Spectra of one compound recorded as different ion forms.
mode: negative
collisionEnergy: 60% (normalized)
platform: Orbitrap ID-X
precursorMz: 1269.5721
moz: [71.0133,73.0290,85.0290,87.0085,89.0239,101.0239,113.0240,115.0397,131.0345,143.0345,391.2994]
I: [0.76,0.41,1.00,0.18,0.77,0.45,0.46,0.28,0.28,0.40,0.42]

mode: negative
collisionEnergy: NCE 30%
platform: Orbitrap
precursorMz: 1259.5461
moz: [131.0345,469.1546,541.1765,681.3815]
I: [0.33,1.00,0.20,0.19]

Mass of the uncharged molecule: 1224.5739 from 1269.5721 as [M+HCOO]-, 1224.5767 from 1259.5461 as [M+Cl]-.
{"formula": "C57H92O28", "fragments": "from the [M+Cl]- precursor, 541.1765 C21H33O16-; 469.1546 C18H29O14-; 131.0345 C5H7O4-", "class": "Lipids and lipid-like molecules > Prenol lipids > Terpene glycosides", "name": "Platycodin D", "smiles": "CC1OC(OC2C(OC(=O)C34CCC(C)(C)CC3C3=CCC5C6(C)CC(O)C(OC7OC(CO)C(O)C(O)C7O)C(CO)(CO)C6CCC5(C)C3(C)CC4O)OCC(O)C2O)C(O)C(O)C1OC1OCC(O)C(OC2OCC(O)(CO)C2O)C1O"}
